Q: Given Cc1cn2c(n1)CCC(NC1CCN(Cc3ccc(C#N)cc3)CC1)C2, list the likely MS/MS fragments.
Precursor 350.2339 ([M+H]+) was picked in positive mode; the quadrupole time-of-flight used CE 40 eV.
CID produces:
109.0764 <182> C6H9N2+; 116.0500 <786> C8H6N+; 135.0922 <203> C8H11N2+; 137.1068 <55> C8H13N2+; 171.0925 <245> C11H11N2+; 197.1073 <225> C13H13N2+; 199.1233 <1000> C13H15N2+; 350.2343 <298> C21H28N5+
Ion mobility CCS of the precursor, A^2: 182.7
